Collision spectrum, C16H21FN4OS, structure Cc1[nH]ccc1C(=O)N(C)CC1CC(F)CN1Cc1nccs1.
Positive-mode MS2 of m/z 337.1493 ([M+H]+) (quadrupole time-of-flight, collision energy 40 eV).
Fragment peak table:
m/z (Th)	INTENSITY
80.0495	0.05
98.0062	0.09
108.0450	1.00
112.0224	0.03
114.0719	0.06
145.1142	0.06
199.0709	0.43
230.1126	0.05
Collision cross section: 173.5
